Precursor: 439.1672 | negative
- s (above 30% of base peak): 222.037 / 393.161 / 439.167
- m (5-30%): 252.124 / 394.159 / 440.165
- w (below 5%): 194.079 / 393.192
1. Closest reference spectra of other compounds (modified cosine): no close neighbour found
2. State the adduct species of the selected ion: [M+HCOO]-
3. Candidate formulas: C20H24F2N2O4 (-3.6 ppm), C23H26ClF3 (+3.8 ppm), C13H24F2N8O2S (-5.3 ppm); 110 CHNOPSFCl formulas within 10 ppm
4. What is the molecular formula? C20H24F2N2O4
5. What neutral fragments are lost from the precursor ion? CH2O2 (formic acid from the adduct) to 393.161
6. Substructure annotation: amide, lactam, benzene ring, morpholine, aryl fluoride
7. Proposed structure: CCC1CN(C(=O)C2CC(=O)N(c3cc(F)cc(F)c3)C2)CC2(CCOC2)O1
8. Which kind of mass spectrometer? Bruker timsTOF Pro 2
9. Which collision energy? 20 eV
10. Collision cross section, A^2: 203.1
